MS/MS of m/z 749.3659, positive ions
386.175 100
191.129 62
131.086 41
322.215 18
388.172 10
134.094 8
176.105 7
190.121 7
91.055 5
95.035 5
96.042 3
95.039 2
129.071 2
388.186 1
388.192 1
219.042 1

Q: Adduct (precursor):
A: [2M+Na]+
Q: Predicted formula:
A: C20H29NO3S
Q: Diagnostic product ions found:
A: 91.055 = benzyl/tropylium
Q: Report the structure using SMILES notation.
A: CC1CCCCC1NC(=O)C(C)S(=O)(=O)Cc1ccccc1C1CC1
Q: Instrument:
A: Bruker timsTOF Pro 2
Q: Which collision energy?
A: 60 eV
Q: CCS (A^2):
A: 278.6
